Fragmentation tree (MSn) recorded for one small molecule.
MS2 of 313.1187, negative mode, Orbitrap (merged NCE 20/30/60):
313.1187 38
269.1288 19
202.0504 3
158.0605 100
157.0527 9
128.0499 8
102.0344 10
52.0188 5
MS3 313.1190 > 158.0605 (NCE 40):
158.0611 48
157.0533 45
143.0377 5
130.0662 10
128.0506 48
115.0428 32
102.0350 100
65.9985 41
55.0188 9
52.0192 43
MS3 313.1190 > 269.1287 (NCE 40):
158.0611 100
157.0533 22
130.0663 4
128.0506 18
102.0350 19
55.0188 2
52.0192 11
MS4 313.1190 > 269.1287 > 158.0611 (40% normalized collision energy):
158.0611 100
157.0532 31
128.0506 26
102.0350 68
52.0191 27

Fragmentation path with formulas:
C17H17N2O4- -(C7H9NO3)-> C10H8NO-
C17H17N2O4- -(CO2)-> C16H17N2O2- -(C6H9NO)-> C10H8NO-
Ionization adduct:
[M-H]-
Assigned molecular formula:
C17H18N2O4
Canonical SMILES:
C(=O)(c1cc(=O)c2ccccc2n1C)N1CCCC(C(=O)O)C1
